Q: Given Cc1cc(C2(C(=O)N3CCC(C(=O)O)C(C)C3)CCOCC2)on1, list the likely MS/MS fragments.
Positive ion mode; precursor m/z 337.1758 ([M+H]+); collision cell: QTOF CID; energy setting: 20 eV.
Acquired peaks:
strong (>30%): 337.177 166.087 291.171
medium (5-30%): 319.166 136.076 126.092
weak (<5%): 144.102 170.082 138.092
